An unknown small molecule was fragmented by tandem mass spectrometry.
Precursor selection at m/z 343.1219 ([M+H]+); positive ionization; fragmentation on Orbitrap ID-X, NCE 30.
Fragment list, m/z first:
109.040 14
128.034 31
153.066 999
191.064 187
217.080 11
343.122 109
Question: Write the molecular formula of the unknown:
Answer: C17H18N4O2S
Question: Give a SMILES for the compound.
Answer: Cc1cc(C(=O)NCCn2nc(-c3cccs3)cc2C2CC2)no1
